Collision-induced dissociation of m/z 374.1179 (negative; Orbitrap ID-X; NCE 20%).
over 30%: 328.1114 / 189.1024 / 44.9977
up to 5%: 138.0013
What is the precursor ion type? [M+HCOO]-. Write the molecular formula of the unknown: C17H19N3O2S. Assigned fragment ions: 328.1114 C17H18N3O2S-. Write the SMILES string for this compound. C1Cc2ccc(NC(=O)NCc3cccs3)cc2CN1C(C)=O.
